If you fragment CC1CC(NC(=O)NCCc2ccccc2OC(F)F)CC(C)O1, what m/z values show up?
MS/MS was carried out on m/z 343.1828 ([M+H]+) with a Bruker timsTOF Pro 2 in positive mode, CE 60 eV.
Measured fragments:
148.0760 155 C9H10NO+
146.0596 33 C9H8NO+
131.0496 88 C9H7O+
128.0492 123 C9H6N+
121.0650 999 C8H9O+
120.0810 283 C8H10N+
119.0484 23 C8H7O+
118.0657 161 C8H8N+
106.0653 43 C7H8N+
103.0544 622 C8H7+
101.0392 28
95.0856 46 C7H11+
93.0700 276 C7H9+
91.0545 316 C7H7+
77.0388 432 C6H5+
69.0701 317 C5H9+
67.0544 27 C5H7+
